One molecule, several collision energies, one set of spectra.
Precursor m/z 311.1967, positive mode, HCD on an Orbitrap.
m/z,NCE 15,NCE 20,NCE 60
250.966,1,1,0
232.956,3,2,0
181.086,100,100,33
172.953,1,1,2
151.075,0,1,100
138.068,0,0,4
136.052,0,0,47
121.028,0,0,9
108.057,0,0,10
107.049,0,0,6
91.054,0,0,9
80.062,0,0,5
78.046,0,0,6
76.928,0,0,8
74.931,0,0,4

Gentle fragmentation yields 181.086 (C10H13O3+) as the main ion, while stronger fragmentation makes 151.075 (C9H11O2+) the main ion.
Which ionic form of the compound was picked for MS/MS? [M+H]+. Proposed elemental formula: C16H26N2O4. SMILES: COc1cc(OC)c(OC)cc1CNCCN1CCOCC1.
